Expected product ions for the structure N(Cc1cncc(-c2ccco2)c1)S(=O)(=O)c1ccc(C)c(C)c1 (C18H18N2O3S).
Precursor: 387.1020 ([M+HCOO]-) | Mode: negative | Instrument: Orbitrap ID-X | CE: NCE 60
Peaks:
up to 5%:
168.0246 [C8H8O2S-]
5 to 30%:
44.9977 / 105.0705 [C8H9-] / 121.0653 / 341.0955 [C18H17N2O3S-]
over 30%:
63.9619 [O2S-] / 64.9697 [HO2S-] / 144.0448 [C9H6NO-] / 169.0321 [C8H9O2S-]
